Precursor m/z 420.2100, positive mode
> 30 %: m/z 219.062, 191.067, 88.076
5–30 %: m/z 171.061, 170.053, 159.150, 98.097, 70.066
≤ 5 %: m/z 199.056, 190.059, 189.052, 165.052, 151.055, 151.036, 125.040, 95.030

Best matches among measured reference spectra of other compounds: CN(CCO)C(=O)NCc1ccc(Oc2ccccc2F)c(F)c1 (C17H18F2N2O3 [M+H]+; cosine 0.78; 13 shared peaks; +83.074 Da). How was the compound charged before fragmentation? [M+H]+. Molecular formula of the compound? C22H27F2N3O3. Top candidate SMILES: CC1(C)CN(C(=O)NCc2ccc(Oc3ccccc3F)c(F)c2)CCN1CCO. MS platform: Bruker timsTOF Pro 2. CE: 60 eV. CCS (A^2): 197.4.
